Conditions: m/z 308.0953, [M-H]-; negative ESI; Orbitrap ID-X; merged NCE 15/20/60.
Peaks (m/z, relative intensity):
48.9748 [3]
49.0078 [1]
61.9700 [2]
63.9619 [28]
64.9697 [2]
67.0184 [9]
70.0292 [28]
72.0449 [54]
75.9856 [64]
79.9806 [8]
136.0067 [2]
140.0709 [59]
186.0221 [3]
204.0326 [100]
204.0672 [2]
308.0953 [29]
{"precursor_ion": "C15H18NO4S-", "formula": "C15H19NO4S", "smiles": "CC(O)(CNS(=O)(=O)CCc1ccccc1)c1ccco1"}
